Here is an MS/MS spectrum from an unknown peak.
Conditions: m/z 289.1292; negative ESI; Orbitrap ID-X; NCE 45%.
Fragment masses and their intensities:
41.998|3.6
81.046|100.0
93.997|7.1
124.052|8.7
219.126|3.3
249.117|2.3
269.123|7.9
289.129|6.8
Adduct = [M-H]-
Formula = C12H17F3N4O
Name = 2-methyl-N-[1-(2,2,2-trifluoroethyl)piperidin-4-yl]-1H-imidazole-4-carboxamide
Smiles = Cc1ncc(C(=O)NC2CCN(CC(F)(F)F)CC2)[nH]1
